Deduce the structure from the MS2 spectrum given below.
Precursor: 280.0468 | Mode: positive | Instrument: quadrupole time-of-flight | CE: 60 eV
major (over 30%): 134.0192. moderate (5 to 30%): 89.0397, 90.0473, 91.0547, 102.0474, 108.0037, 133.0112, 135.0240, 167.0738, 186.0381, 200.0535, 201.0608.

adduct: [M+H]+
formula: C13H13NO2S2
smiles: CS(=O)(=O)c1ccc(-c2csc(C3CC3)n2)cc1
name: 2-cyclopropyl-4-(4-methanesulfonylphenyl)-1,3-thiazole
